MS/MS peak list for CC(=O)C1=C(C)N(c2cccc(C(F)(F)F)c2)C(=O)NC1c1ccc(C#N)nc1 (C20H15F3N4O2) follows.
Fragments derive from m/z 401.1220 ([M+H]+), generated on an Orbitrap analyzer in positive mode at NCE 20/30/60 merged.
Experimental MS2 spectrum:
43.0178 17
68.0493 16
83.0489 6
96.0442 19
105.0445 100
110.0599 8
186.0528 30
212.0686 25
254.0798 7
297.0851 73
338.1104 5
401.1236 30
